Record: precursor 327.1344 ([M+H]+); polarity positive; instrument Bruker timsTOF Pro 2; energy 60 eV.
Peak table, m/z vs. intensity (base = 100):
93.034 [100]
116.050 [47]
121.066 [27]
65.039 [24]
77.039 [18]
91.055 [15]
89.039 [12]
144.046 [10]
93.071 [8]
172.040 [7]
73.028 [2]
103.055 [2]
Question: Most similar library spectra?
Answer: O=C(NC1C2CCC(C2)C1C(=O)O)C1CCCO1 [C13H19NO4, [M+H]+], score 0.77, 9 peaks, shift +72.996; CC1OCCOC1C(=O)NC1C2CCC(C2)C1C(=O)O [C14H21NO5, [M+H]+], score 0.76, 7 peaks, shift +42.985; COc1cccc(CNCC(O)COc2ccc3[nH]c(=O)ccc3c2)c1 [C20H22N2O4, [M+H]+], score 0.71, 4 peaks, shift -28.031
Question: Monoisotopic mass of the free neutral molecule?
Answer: 326.1267
Question: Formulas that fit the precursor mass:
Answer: C18H18N2O4 (+1.4 ppm), C10H19F5N2O4 (+1.9 ppm), C13H27ClN2OS2 (+5.5 ppm), C18H21ClF2O (+6.8 ppm), C13H16F2N6O2 (-9.7 ppm); 54 CHNOPSFCl formulas within 10 ppm
Question: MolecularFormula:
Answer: C18H18N2O4
Question: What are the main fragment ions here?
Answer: 144.046 C9H6NO+; 121.066 C8H9O+; 116.050 C8H6N+; 93.034 C6H5O+; 91.055 C7H7+; 89.039 C7H5+; 77.039 C6H5+; 65.039 C5H5+
Question: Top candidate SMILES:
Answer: O=C(NC1C2CCC(C2)C1C(=O)O)c1coc(-c2ccccc2)n1
